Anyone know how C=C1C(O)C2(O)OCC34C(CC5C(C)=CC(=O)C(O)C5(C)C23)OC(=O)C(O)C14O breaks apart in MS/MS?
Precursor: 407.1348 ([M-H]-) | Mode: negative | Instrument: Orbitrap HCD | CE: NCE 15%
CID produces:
389.1227 (23), 345.1326 (9), 343.1171 (100), 315.1224 (4), 299.1275 (37), 125.0240 (14), 99.0446 (2), 44.9978 (2)
